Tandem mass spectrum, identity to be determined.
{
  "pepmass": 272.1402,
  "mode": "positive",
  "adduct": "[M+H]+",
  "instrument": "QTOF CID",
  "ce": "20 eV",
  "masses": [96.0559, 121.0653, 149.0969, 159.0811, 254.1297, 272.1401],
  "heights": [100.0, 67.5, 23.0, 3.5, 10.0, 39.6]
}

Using [M+H]+, the arithmetic 272.1402 - 1.0073 gives 271.1329 Da for M.
Formula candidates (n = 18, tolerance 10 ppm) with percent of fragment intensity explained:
C12H18FN3O3 -1.1 ppm, 100%
C13H22NO3P -3.0 ppm, 98%
C15H17N3O2 +3.1 ppm, 100%
C8H14FN9O +8.8 ppm, 100%
Parsimony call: C15H17N3O2 (+3.1 ppm, RDBE 9) beats C12H18FN3O3, which covers the fragments equally but needs more heteroatom kinds.
Fragment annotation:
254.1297 C15H16N3O+, loss of water (H2O)
159.0811 C11H11O+, loss of C4H7N3O
149.0969 C10H13O+, loss of C5H5N3O
121.0653 C8H9O+, loss of C7H9N3O; methoxybenzyl
96.0559 C4H6N3+, loss of C11H12O2
Structural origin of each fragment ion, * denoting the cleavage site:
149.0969 *C(C)Cc1ccc(OC)cc1
121.0653 *Cc1ccc(OC)cc1
96.0559 *Nc1cnccn1
Which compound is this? 3-(4-methoxyphenyl)-2-methyl-N-(pyrazin-2-yl)propanamide, C15H17N3O2, SMILES COc1ccc(CC(C)C(=O)Nc2cnccn2)cc1.
